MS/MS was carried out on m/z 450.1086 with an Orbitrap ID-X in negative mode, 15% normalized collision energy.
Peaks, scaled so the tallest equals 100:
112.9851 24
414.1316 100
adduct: [M+Cl]-
formula: C21H17N7O3
smiles: Cc1c(C(=O)Nc2cccc(C(=O)Nc3ccncc3)c2)cnn1-c1ccc(=O)[nH]n1
